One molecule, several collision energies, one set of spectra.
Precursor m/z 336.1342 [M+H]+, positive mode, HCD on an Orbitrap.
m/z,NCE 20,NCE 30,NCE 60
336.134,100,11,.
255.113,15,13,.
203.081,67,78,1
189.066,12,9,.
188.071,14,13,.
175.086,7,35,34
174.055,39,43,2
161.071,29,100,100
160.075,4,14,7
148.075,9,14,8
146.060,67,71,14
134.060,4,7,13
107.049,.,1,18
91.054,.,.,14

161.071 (C9H9N2O+) becomes the base peak at high energy, while 336.134 (C19H18N3O3+) holds that role at low energy.
Best-fit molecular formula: C19H17N3O3. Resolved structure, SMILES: COc1ccccc1-c1cc(CNc2nc3cc(C)ccc3o2)on1.
